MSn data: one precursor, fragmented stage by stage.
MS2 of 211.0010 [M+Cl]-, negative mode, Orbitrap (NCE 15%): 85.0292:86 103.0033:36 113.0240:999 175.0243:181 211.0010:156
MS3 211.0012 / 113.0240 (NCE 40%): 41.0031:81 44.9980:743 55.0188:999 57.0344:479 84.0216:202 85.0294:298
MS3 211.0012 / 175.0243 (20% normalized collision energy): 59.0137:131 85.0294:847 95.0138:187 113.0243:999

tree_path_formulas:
C6H8ClO6-, minus CH3ClO3 gives C5H5O3-
C6H8ClO6-, minus ClH gives C6H7O6-
1. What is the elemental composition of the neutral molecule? C6H8O6
2. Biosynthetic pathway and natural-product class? Carbohydrates / Saccharides / Monosaccharides
3. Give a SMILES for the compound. O=CC(O)C1OC(=O)C(O)C1O
4. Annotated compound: D-Glucurono-3,6-lactone
